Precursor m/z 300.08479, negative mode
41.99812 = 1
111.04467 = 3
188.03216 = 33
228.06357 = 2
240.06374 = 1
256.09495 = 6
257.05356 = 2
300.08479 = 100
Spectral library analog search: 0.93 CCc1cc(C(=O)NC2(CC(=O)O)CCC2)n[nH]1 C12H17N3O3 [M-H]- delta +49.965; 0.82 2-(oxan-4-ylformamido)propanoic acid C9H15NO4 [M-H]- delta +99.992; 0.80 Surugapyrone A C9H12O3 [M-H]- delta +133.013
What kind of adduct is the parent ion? [M-H]-
Candidate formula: C14H14F3NO3
Total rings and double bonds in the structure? 7
Predicted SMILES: O=C(O)CC1(NC(=O)c2cccc(C(F)(F)F)c2)CCC1
Which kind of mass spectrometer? Orbitrap ID-X
Which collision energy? 20% (normalized)
